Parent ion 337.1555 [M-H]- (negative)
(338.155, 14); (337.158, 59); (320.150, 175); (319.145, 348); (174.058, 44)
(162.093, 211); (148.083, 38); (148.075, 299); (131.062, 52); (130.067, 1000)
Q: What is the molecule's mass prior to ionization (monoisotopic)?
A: 338.1630
Q: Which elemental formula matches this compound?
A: C20H22N2O3
Q: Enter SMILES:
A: CC(NC(=O)NC1c2ccccc2CC1O)C1COc2ccccc21
Q: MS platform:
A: Bruker timsTOF Pro 2
Q: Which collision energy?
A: 20 eV
Q: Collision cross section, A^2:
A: 183.9
